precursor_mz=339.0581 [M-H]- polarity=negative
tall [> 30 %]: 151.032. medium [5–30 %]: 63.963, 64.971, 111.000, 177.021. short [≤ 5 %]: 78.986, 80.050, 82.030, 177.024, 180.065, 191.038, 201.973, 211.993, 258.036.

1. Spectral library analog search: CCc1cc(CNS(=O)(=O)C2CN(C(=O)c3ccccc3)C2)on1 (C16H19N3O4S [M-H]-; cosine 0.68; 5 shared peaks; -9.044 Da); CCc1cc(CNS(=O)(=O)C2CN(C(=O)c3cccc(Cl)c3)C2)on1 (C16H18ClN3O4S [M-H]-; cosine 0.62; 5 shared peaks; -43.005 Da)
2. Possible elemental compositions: C15H17ClN2O3S (+1.6 ppm), C14H19Cl2FO4 (+2.7 ppm), C12H13ClN6O4 (-9.7 ppm); 119 CHNOPSFCl formulas within 10 ppm
3. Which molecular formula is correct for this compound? C15H17ClN2O3S
4. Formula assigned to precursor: C15H16ClN2O3S-
5. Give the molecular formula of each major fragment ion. 151.032 C9H8Cl-; 111.000 C6H4Cl-; 64.971 HO2S-
6. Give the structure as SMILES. c1(Cl)ccc(C(NS(=O)(=O)Cc2ccon2)C2CCC2)cc1
7. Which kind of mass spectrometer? Bruker timsTOF Pro 2
8. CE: 40 eV
9. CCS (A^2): 175.7
